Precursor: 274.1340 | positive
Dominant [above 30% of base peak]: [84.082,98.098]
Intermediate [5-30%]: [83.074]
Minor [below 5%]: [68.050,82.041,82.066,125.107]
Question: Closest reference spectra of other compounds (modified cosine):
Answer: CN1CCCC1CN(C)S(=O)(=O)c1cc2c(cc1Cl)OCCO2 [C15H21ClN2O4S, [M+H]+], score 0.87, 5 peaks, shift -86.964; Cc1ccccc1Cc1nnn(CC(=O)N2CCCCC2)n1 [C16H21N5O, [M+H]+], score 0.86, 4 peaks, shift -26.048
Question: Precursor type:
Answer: [M+H]+
Question: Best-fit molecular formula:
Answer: C10H19N5O2S
Question: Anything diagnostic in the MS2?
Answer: 84.082 = tetrahydropyridinium (piperidine type)
Question: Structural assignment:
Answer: CN(C)C1CCCN(S(=O)(=O)c2cnnn2C)C1
Question: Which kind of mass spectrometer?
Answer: Bruker timsTOF Pro 2
Question: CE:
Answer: 60 eV
Question: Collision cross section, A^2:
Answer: 158.4
